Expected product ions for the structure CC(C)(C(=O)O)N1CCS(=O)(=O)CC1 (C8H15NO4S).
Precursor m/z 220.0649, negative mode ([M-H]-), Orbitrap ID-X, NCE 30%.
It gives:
63.962 17 O2S-
64.970 2 HO2S-
78.985 8 CH3O2S-
84.081 10 C5H10N-
90.985 3 C2H3O2S-
102.056 100 C4H8NO2-
105.001 7 C3H5O2S-
128.071 14 C6H10NO2-
156.103 3 C8H14NO2-
176.075 4 C7H14NO2S-
220.065 13 C8H14NO4S-
